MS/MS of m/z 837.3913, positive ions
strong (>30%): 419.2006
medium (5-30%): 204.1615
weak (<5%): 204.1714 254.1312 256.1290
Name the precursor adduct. [2M+H]+
How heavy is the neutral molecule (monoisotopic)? 418.1926
From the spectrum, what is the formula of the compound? C22H30N2O4S
What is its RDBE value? 9
Suggested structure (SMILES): COc1cc(C)c(S(=O)(=O)Nc2cccc3c2CN(CCC(C)C)C3)cc1OC
Instrument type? Bruker timsTOF Pro 2
Energy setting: 20/40/60 eV combined
Collision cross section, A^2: 284.7
